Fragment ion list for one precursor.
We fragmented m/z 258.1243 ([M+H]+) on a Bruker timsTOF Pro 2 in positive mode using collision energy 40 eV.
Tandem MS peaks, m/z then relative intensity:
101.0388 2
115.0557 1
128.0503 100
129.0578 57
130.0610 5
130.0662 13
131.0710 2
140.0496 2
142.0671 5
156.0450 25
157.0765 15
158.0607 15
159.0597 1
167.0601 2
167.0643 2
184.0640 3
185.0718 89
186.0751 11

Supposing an [M+H]+ ion, M works out to 258.1243 - 1.0073 = 257.1170 Da.
With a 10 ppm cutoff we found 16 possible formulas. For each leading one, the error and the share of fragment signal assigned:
C6H17ClFN7O +1.2 ppm, 37%
C14H15N3O2 +2.3 ppm, 92%
C9H16ClN7 +5.6 ppm, 38%
C7H12FN9O +8.3 ppm, 90%
Top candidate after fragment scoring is C14H15N3O2 at +2.3 ppm with RDBE 9.
Given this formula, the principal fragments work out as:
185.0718 C11H9N2O+, loss of C3H7NO
157.0765 C10H9N2+, loss of C4H7NO2
156.0450 C10H6NO+, loss of C4H10N2O
129.0578 C9H7N+, loss of C5H9N2O2
128.0503 C9H6N+, loss of C5H10N2O2
Each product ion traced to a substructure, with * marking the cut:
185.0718 *CNC(=O)c1cncc2ccccc12
156.0450 *C(=O)c1cncc2ccccc12
129.0578 *c1cncc2ccccc12
128.0503 *c1cncc2ccccc12
The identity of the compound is CN(C)C(=O)CNC(=O)c1cncc2ccccc12, formula C14H15N3O2.
